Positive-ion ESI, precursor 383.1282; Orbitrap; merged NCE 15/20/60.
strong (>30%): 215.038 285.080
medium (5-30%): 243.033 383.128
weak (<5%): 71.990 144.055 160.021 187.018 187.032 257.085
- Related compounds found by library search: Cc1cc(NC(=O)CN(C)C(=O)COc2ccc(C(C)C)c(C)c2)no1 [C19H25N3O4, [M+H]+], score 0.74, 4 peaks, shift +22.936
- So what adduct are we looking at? [M+H]+
- Exact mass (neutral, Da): 382.1212
- Determine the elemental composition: C18H18N6O2S
- Neutral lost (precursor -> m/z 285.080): C4H6N2O
- Total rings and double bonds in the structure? 13
- SMILES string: C(C)(C)n1c2ccccc2c2nnc(SCC(=O)Nc3cc(C)on3)nc21
